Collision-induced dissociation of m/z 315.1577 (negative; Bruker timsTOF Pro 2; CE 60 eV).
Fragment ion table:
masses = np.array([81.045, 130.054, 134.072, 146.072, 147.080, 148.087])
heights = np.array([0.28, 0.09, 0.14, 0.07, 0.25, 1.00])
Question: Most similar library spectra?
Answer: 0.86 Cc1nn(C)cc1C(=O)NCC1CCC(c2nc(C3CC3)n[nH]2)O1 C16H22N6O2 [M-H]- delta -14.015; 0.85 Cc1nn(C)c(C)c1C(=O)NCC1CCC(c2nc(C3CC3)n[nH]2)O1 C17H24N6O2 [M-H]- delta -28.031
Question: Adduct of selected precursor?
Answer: [M-H]-
Question: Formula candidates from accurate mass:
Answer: C15H20N6O2 (+0.6 ppm), C15H28N2OS2 (+2.1 ppm), C9H22F2N6O4 (-6.6 ppm), C8H25FN8S2 (+7.0 ppm), C23H21F (+7.1 ppm); 30 CHNOPSFCl formulas within 10 ppm
Question: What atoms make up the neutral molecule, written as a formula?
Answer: C15H20N6O2
Question: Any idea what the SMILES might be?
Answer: Cn1cncc1C(=O)NCC1CCC(c2nc(C3CC3)n[nH]2)O1
Question: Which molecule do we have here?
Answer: N-{[(2R,5S)-5-(3-cyclopropyl-1H-1,2,4-triazol-5-yl)oxolan-2-yl]methyl}-1-methyl-1H-imidazole-5-carboxamide
